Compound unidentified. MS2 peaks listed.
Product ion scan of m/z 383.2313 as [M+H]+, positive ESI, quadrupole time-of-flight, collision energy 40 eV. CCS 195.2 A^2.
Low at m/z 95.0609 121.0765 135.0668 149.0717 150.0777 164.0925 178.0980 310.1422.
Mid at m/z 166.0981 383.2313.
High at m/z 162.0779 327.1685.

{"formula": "C19H26N8O", "smiles": "Cc1nnc2ccc(NCC3CC(=O)N(C(C)(C)C)C3c3cnn(C)c3)nn12"}
